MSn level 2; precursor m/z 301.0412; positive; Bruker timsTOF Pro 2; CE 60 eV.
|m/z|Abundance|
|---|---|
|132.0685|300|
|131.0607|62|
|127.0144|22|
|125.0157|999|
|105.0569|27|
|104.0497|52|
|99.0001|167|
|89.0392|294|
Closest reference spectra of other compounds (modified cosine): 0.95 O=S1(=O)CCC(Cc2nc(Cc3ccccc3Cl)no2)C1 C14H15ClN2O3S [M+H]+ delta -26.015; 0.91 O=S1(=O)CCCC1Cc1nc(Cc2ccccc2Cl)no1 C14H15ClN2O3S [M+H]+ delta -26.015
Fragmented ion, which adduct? [M+H]+
Candidate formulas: C12H13ClN2O3S (+1.3 ppm), C9H13FO8S (+8.0 ppm), C8H15Cl2N4O2P (+9.9 ppm); 71 CHNOPSFCl formulas within 10 ppm
Molecular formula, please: C12H13ClN2O3S
Output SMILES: CS(=O)(=O)CCc1nc(Cc2ccccc2Cl)no1
